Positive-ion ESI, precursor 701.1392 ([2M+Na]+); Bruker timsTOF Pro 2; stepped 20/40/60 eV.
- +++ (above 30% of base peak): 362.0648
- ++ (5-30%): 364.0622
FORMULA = C13H16F3NO4S
PRECURSOR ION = C26H32F6N2NaO8S2+
